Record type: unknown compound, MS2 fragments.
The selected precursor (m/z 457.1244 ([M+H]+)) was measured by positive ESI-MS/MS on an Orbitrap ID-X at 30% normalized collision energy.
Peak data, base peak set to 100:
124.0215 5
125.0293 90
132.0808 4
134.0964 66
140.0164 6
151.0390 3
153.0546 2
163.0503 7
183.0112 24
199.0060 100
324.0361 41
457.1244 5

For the [M+H]+ case the neutral comes to 457.1244 - 1.0073 = 456.1171 Da.
Exam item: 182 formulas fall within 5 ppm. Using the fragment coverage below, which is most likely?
C16H19ClF2N10S 0.0 ppm, 89%
C13H22F2N8O4S2 -0.5 ppm, 88%
C26H21ClN4S -0.9 ppm, 88%
C15H20N8O7S -1.0 ppm, 88%
C23H24N2O4S2 -1.4 ppm, 100%
Looks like C23H24N2O4S2 is the answer: fragments fit, -1.4 ppm, RDBE 13.
Fragments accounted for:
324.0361 C14H14NO4S2+, loss of C9H11N
199.0060 C8H7O4S+, loss of C15H18N2S
183.0112 C8H7O3S+, loss of C15H18N2OS
140.0164 C6H6NOS+, loss of C17H19NO3S
134.0964 C9H12N+, loss of C14H13NO4S2
125.0293 C6H7NS+, loss of C17H18NO4S
124.0215 C6H6NS+, loss of C17H19NO4S
Structure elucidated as O=S(=O)(NCC(c1ccsc1)N1CCc2ccccc2C1)c1ccc2c(c1)OCCO2; its formula is C23H24N2O4S2.
